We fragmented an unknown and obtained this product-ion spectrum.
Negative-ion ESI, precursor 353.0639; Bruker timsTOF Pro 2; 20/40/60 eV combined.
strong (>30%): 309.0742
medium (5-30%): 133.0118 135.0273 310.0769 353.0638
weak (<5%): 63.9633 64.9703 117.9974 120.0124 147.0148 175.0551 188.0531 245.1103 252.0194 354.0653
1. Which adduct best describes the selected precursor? [M-H]-
2. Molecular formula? C15H18N2O4S2
3. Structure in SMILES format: O=C(O)CN1CCCN(S(=O)(=O)c2csc3ccccc23)CC1
